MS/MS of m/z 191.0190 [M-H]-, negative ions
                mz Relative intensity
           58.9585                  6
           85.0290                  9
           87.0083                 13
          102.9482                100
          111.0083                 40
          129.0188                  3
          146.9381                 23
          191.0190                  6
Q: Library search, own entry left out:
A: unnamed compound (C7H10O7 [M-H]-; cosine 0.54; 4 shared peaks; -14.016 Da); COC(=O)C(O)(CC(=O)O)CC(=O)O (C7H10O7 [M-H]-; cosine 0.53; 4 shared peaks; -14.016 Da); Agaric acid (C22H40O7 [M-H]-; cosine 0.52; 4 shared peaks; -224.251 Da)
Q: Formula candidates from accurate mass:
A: C7H7ClF2N2 (-1.6 ppm), C5H3F3N4O (+2.0 ppm), C7H9FO3S (+3.3 ppm), C6H8O7 (-3.8 ppm)
Q: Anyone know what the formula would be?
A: C6H8O7
Q: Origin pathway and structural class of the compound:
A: Fatty acids; Fatty Acids and Conjugates; Hydroxy fatty acids
Q: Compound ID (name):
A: citric acid
Q: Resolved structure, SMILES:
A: O=C(O)CC(O)(CC(=O)O)C(=O)O
Q: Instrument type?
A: Orbitrap ID-X
Q: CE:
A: NCE 20%
